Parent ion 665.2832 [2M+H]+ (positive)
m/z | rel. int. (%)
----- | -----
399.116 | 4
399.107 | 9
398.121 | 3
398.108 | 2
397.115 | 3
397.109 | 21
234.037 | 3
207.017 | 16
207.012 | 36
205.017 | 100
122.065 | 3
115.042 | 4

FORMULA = C15H22F2N2O2S
FRAGMENTS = 122.065 C4H12NOS+
SMILES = CC(CS(C)=O)NC(=O)NC(c1ccc(F)cc1F)C(C)C
INSTRUMENT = Bruker timsTOF Pro 2
COLLISION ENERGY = 60 eV
CCS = 246.2
